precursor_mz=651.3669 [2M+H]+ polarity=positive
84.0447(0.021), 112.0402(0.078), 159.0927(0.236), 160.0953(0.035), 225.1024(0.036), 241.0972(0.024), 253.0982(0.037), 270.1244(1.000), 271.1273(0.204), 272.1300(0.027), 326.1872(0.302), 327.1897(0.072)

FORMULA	C19H23N3O2
PRECURSOR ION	C38H47N6O4+
FRAGMENTS	326.1872 C19H24N3O2+, 270.1244 C15H16N3O2+, 253.0982 C15H13N2O2+, 225.1024 C14H13N2O+, 159.0927 C10H11N2+
SMILES	CC(C)(C)N1CC(c2nc(-c3ccc4c(c3)CCC4)no2)CC1=O
INSTRUMENT	Bruker timsTOF Pro 2
COLLISION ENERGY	40 eV
CCS	260.8
